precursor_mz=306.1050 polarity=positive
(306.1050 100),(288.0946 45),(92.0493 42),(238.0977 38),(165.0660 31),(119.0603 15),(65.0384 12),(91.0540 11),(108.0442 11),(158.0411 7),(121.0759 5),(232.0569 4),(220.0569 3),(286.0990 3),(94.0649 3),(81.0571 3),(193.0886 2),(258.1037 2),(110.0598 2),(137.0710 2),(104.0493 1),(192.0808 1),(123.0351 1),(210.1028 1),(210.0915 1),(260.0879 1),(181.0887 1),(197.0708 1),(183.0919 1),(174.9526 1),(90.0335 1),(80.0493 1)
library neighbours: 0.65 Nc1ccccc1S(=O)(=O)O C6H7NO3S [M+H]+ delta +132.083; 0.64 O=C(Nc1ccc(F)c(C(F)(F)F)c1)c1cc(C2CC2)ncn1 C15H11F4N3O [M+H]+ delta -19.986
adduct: [M+H]+
formula: C15H13F2N3O2
fragments: 288.0946 C15H12F2N3O+; 238.0977 C14H12N3O+; 119.0603 C7H7N2+; 92.0493 C6H6N+; 65.0384 C5H5+
neutral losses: H2O (water) to 288.0946
groups: amide; benzene ring
smiles: O=C(Nc1ccc(OC(F)F)cc1)c1cc2c(nn1)CCC2
instrument: Orbitrap ID-X
collision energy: NCE 20/30/60 merged
